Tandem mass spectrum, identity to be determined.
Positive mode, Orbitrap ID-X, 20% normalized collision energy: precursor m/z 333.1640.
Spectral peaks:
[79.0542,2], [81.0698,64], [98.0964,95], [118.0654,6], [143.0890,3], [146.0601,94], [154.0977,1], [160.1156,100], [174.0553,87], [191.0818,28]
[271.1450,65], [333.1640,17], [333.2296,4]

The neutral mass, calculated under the [M+H]+ assumption, is 333.1640 - 1.0073 = 332.1567 Da.
We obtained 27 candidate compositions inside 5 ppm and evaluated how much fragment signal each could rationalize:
C10H26ClFN6OS +1.8 ppm, 69%
C9H26FN6O2PS +2.3 ppm, 81%
C18H24N2O2S +2.6 ppm, 100%
C8H22F2N8O2S +3.8 ppm, 70%
best_formula=C18H24N2O2S ppm_error=+2.6 rdbe=8
How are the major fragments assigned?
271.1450 C16H19N2O2+, loss of C2H6S
191.0818 C10H11N2O2+, loss of C8H14S
174.0553 C10H8NO2+, loss of C8H17NS
160.1156 C8H18NS+, loss of C10H7NO2
146.0601 C9H8NO+, loss of C9H17NOS
118.0654 C8H8N+, loss of C10H17NO2S
98.0964 C6H12N+, loss of C12H13NO2S
81.0698 C6H9+, loss of C12H16N2O2S
Interpreted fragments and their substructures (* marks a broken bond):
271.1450 *C1CCCCN(C(=O)CN2C(=O)Cc3ccccc32)C1
191.0818 *N(*)C(=O)CN1C(=O)Cc2ccccc21
174.0553 *C(=O)CN1C(=O)Cc2ccccc21
160.1156 *N1CCCCC(SCC)C1
Answer: C18H24N2O2S, CCSC1CCCCN(C(=O)CN2C(=O)Cc3ccccc32)C1
